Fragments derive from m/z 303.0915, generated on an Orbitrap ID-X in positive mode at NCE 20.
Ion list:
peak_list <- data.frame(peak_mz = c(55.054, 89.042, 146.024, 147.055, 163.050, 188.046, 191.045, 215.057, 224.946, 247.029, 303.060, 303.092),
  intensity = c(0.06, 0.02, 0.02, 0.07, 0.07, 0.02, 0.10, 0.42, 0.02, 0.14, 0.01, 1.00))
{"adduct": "[M+H]+", "neutral_mass": "302.0837", "precursor_ion": "C14H15N4O2S+", "formula": "C14H14N4O2S", "rdbe": "10", "smiles": "c1cccc2c(=O)n3[nH]c(SCCCC)nc(=O)c3nc12"}
